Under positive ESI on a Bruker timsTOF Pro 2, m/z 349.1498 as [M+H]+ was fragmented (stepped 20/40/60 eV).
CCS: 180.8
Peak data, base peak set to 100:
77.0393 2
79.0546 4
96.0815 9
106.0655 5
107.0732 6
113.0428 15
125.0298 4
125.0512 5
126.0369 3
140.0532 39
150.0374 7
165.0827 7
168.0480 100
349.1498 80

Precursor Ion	C17H22FN4OS+
Fragments	168.0480 C8H10NOS+; 150.0374 C8H8NS+; 140.0532 C7H10NS+
Formula	C17H21FN4OS
Rdbe	9
Groups	amide, pyridine, pyrrolidine, thiazole, aryl fluoride
Smiles	CC(C)(C)c1ncsc1C(=O)NC1CCN(c2ncccc2F)C1
